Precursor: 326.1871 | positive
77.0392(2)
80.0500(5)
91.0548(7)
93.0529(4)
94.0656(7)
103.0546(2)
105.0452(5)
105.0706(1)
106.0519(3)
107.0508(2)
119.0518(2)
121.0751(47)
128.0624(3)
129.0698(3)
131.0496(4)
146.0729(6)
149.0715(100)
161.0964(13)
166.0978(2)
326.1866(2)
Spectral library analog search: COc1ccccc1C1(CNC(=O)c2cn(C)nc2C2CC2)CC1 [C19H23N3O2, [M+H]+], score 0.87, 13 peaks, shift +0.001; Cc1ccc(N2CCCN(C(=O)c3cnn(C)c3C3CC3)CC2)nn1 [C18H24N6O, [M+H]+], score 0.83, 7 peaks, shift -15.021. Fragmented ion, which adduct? [M+H]+. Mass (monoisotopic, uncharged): 325.1790. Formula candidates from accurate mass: C10H25FN7O2P (+2.1 ppm), C19H23N3O2 (+2.4 ppm), C9H21F2N9O2 (+3.7 ppm), C16H27ClF3N (+4.3 ppm); 28 CHNOPSFCl formulas within 10 ppm. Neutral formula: C19H23N3O2. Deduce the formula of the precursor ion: C19H24N3O2+. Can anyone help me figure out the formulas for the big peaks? 161.0964 C11H13O+, 149.0715 C8H9N2O+, 146.0729 C8H8N3+, 121.0751 C7H9N2+, 91.0548 C7H7+. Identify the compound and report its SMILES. COc1cccc(C2CC2CNC(=O)c2cnn(C)c2C2CC2)c1. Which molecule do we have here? rac-5-cyclopropyl-N-{[(1R,2R)-2-(3-methoxyphenyl)cyclopropyl]methyl}-1-methyl-1H-pyrazole-4-carboxamide. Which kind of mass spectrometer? Bruker timsTOF Pro 2. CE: 20/40/60 eV combined. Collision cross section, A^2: 183.1.
